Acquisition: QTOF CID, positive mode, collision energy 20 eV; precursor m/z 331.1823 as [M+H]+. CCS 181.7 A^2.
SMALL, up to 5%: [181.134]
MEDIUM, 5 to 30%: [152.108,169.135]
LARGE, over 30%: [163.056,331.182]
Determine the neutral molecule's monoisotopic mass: 330.1744
Formula, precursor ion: C19H24FN2O2+
Give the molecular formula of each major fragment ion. 181.134 C10H17N2O+, 169.135 C9H17N2O+, 163.056 C10H8FO+
m/z 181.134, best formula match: C10H17N2O+
What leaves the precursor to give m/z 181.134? C9H7FO
Elemental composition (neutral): C19H23FN2O2
How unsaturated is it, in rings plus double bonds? 9
Please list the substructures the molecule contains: amide, secondary amine, benzene ring, piperidine, furan, aryl fluoride
What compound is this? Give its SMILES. Cc1c(CNC(=O)C2CC2C2CCNCC2)oc2ccc(F)cc12
Proposed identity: (1R,2S)-N-[(5-fluoro-3-methyl-1-benzofuran-2-yl)methyl]-2-(piperidin-4-yl)cyclopropane-1-carboxamide
